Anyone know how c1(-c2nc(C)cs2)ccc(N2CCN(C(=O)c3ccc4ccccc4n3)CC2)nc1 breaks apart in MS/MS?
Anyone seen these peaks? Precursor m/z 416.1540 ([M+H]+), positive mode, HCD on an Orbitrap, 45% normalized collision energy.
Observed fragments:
data:
  146.0598: 999
  199.0865: 763
  218.0747: 426
  174.0550: 106
  155.0601: 81
  128.0493: 63
  398.1435: 56
  373.1118: 40
  259.1014: 32
  195.0916: 26
  244.0903: 25
  416.1542: 22
  225.1023: 22
